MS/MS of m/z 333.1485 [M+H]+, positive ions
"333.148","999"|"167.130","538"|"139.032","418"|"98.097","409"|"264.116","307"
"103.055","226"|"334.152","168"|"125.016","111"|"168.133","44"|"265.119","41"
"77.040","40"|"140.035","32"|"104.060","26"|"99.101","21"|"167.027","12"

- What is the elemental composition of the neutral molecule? C17H21ClN4O
- Enter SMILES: C1CCN(C(=O)CCc2ccccc2Cl)CC1Cn1cncn1
- Instrument: Bruker timsTOF Pro 2
- Which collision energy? 20/40/60 eV combined
- Collision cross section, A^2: 170.7
